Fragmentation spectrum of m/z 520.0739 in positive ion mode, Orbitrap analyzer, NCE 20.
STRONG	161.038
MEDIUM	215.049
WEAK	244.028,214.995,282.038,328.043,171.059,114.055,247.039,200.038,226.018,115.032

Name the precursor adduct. [M+H]+. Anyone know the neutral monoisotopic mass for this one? 519.0665. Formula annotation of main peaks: 161.038 C5H9N2O2S+. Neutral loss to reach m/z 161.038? C11H13N5O5S2. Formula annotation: C16H21N7O7S3. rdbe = 10. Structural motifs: carboxylic acid; amide; lactam; methoxy; primary amine; thioether. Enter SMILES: C1(NC(=O)CSCC(N)C(=O)O)(OC)C(=O)N2C(C(=O)O)=C(CSc3nnnn3C)CSC21. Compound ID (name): Cefminox.
